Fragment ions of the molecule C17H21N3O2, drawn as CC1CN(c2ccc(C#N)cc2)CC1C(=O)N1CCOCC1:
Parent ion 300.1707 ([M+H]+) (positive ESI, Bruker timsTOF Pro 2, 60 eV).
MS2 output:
m/z 70.066 3% C4H8N+, 75.024 8% C6H3+, 76.018 3% C5H2N+, 83.051 10% C5H7O+, 88.076 9% C4H10NO+, 102.034 100% C7H4N+, 116.051 5% C8H6N+, 117.058 3% C8H7N+, 129.046 63% C8H5N2+, 130.041 16%, 131.061 11% C8H7N2+, 142.054 3% C9H6N2+, 143.061 18% C9H7N2+, 155.061 8% C10H7N2+, 157.076 3% C10H9N2+, 168.069 14% C11H8N2+, 169.077 32% C11H9N2+, 170.084 16% C11H10N2+, 183.092 10% C12H11N2+, 185.108 9% C12H13N2+.
Ion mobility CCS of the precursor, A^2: 175.8
